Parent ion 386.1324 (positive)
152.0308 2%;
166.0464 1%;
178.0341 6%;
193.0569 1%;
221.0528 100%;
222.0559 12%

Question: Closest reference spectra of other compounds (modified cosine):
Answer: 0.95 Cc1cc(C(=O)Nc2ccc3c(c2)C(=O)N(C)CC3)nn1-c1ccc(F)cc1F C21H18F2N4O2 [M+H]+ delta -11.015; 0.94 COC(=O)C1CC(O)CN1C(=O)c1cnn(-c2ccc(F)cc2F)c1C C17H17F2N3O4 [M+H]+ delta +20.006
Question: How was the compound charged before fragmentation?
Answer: [M+H]+
Question: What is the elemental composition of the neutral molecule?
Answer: C20H17F2N3O3
Question: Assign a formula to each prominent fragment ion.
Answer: 221.0528 C11H7F2N2O+; 178.0341 C9H4F2N2+
Question: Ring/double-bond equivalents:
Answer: 13
Question: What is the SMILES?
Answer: COc1ccc2c(c1)N(C(=O)c1cc(C)n(-c3ccc(F)cc3F)n1)CCO2
Question: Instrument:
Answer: Bruker timsTOF Pro 2
Question: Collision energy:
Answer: 40 eV
Question: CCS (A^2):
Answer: 187.7
